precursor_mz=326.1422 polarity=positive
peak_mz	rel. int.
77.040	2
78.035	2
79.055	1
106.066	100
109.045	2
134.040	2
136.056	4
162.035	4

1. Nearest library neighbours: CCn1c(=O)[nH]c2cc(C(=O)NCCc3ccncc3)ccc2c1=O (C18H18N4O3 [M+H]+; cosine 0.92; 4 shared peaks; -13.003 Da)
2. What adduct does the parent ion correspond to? [M+H]+
3. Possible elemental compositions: C17H16FN5O (+3.2 ppm), C17H24FNS2 (+4.6 ppm), C14H20FN5OS (-7.2 ppm), C12H16F5N5 (+7.2 ppm), C16H20FNO5 (+7.3 ppm); 38 CHNOPSFCl formulas within 10 ppm
4. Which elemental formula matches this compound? C17H16FN5O
5. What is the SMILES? CN(CCc1ccncc1)C(=O)c1cn(-c2ccc(F)cc2)nn1
6. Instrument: Bruker timsTOF Pro 2
7. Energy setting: 40 eV
8. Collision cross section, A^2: 181.6
